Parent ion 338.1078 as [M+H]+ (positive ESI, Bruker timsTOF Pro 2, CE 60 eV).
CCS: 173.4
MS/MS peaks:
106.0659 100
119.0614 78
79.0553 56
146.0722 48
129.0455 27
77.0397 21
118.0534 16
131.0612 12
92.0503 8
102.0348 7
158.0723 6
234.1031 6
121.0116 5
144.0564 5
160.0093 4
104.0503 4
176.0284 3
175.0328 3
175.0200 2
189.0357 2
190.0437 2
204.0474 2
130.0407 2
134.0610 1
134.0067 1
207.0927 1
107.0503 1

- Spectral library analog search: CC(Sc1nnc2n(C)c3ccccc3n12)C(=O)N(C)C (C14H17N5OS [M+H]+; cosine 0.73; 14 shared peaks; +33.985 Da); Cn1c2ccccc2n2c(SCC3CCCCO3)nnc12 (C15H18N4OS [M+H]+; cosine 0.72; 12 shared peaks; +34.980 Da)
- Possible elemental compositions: C18H21Cl2NO (+1.5 ppm), C17H15N5OS (+2.4 ppm), C8H19Cl2F2N7O (+2.7 ppm), C16H20ClN3OS (-3.1 ppm), C11H17F2N5O3S (-4.4 ppm); 73 CHNOPSFCl formulas within 10 ppm
- Empirical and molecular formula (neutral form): C17H15N5OS
- Identify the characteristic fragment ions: 77.0397 = phenyl
- Molecular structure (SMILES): Cn1c2ccccc2n2c(SC(C(N)=O)c3ccccc3)nnc12
